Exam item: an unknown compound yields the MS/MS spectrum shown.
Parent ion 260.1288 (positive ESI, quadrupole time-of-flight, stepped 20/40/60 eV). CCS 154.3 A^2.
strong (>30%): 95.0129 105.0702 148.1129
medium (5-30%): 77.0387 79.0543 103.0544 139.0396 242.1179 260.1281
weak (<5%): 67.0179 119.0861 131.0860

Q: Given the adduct [M+H]+, what is the neutral mass? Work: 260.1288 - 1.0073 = 259.1215 Da.
Candidates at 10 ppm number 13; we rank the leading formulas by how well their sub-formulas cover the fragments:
C15H17NO3 +2.6 ppm, 100%
C12H18FNO4 -1.8 ppm, 95%
C10H18ClN5O +5.9 ppm, 95%
C9H18N5O2P +6.6 ppm, 92%
In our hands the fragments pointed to C15H17NO3: +2.6 ppm, RDBE 8.
Which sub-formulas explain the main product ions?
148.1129 C10H14N+, loss of C5H4O3
139.0396 C7H7O3+, loss of C8H11N
105.0702 C8H9+, loss of C7H9NO3
103.0544 C8H7+, loss of C7H11NO3
95.0129 C5H3O2+, loss of C10H15NO
79.0543 C6H7+, loss of C9H11NO3
77.0387 C6H5+, loss of C9H13NO3; phenyl
The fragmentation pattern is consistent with O=C(c1ccoc1)N(CCO)CCc1ccccc1, formula C15H17NO3.
